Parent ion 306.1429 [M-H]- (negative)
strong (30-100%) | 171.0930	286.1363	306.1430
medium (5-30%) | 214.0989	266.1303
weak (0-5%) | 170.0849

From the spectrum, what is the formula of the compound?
C16H19F2N3O
Top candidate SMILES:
Cc1c(C(=O)NCCC(C)(F)F)ccc2cnc(C3CC3)n12
Annotated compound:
3-cyclopropyl-N-(3,3-difluorobutyl)-5-methylimidazo[1,5-a]pyridine-6-carboxamide
Instrument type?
Bruker timsTOF Pro 2
Which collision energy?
20 eV
Collision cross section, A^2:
174.8
